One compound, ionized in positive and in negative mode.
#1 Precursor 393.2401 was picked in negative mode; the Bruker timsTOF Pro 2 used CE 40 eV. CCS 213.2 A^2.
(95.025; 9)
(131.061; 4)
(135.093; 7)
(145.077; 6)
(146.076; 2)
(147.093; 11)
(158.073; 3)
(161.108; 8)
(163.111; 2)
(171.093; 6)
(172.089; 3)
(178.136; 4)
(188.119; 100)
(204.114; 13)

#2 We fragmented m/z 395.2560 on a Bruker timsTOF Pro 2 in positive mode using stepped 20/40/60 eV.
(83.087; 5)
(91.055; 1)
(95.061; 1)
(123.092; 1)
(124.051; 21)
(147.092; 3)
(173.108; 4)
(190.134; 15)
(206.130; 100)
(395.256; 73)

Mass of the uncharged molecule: 394.2474 from 393.2401 as [M-H]-, 394.2487 from 395.2560 as [M+H]+.
Formula: C22H30N6O
Fragments: from the [M+H]+ precursor, 206.130 C11H16N3O+, 190.134 C11H16N3+, 173.108 C11H13N2+, 124.051 C5H6N3O+, 83.087 C6H11+
Smiles: c1(C2=CC3CCC(C2)N3C(=O)Nc2cn(C)nc2C2CCCCC2)ccnn1C
